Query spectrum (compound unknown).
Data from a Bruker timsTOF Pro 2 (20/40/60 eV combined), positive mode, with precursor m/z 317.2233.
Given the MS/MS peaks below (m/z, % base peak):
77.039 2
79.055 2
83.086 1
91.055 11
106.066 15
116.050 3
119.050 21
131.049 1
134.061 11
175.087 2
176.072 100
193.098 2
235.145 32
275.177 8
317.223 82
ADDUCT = [M+H]+
FORMULA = C19H28N2O2
SMILES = c1(C(=O)N(C(C)C)C2CC(C)(C)C2)cccc(CNC(C)=O)c1
